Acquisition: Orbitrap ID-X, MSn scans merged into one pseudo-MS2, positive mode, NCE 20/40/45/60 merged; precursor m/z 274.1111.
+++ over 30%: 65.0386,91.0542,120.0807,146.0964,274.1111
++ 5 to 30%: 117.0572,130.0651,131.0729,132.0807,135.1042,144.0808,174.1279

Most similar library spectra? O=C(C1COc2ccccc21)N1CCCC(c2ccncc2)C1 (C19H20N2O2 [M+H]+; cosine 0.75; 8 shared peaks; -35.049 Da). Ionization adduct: [M+H]+. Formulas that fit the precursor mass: C12H19NO4S (+1.3 ppm), C15H16ClN3 (+2.0 ppm), C14H21Cl2N (-4.7 ppm); 12 CHNOPSFCl formulas within 5 ppm. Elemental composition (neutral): C12H19NO4S. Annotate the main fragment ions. 174.1279 C12H16N+, 146.0964 C10H12N+, 135.1042 C9H13N+, 132.0807 C9H10N+, 131.0729 C9H9N+, 130.0651 C9H8N+, 120.0807 C8H10N+, 91.0542 C7H7+. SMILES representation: C(C)N(CC(O)CS(=O)(=O)O)c1cccc(C)c1.
